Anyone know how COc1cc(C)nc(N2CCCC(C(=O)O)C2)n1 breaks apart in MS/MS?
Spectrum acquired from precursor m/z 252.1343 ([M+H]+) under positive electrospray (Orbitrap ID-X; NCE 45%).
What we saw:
high (> 30 %): m/z 178.097 [C9H12N3O+] 206.129 [C11H16N3O+]
mid (5–30 %): m/z 123.055 [C6H7N2O+] 141.066 152.082 [C7H10N3O+] 166.097 [C8H12N3O+] 216.113 [C12H14N3O+] 234.124 [C12H16N3O2+]
low (≤ 5 %): m/z 67.054 [C5H7+] 84.044 [C4H6NO+] 94.065 [C6H8N+] 123.091 164.082 [C8H10N3O+] 252.134 [C12H18N3O3+]
